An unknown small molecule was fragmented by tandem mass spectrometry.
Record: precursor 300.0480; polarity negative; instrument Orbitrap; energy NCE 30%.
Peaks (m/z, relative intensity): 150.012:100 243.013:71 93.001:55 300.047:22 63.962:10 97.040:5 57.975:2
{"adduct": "[M-H]-", "neutral_mass": "301.0555", "precursor_ion": "C11H14N3O3S2-", "fragments": "243.013 C8H9N3O2S2-; 97.040 C4H5N2O-; 93.001 C2H5O2S-; 63.962 O2S-", "formula": "C11H15N3O3S2", "rdbe": "6", "groups": "sulfonamide, thiophene", "smiles": "CCc1nnc(-c2cc(NS(=O)(=O)CC)c(C)s2)o1", "name": "N-[5-(5-ETHYL-1,3,4-OXADIAZOL-2-YL)-2-METHYLTHIOPHEN-3-YL]ETHANE-1-SULFONAMIDE"}
